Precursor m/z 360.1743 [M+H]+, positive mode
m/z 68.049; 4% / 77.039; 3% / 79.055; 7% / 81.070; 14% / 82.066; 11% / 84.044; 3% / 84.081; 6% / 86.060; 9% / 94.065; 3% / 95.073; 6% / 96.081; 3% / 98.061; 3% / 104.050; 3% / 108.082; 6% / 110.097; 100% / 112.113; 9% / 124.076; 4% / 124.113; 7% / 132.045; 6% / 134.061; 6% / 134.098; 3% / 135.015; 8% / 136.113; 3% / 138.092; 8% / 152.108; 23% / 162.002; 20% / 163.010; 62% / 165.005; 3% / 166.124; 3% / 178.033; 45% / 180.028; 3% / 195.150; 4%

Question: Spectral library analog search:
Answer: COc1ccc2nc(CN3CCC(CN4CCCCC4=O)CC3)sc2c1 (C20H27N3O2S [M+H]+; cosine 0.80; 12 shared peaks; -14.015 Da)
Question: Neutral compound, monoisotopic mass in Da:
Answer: 359.1667
Question: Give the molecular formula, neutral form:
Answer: C19H25N3O2S
Question: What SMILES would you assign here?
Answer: COc1ccc2nc(CN3CCCC(N4CCCC4=O)CC3)sc2c1
Question: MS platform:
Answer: Bruker timsTOF Pro 2
Question: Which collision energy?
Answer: 60 eV
Question: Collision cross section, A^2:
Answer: 189.0
